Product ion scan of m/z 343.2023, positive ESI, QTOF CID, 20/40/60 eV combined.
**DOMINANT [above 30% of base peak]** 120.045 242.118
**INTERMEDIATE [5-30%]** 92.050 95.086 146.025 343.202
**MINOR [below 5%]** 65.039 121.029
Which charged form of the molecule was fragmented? [M+H]+. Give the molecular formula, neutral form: C20H26N2O3. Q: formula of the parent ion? C20H27N2O3+. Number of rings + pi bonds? 9. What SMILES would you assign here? O=C(CC1=CCCCC1)Nc1ccc(C(=O)NC2CCOCC2)cc1. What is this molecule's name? 4-[2-(cyclohex-1-en-1-yl)acetamido]-N-(oxan-4-yl)benzamide.
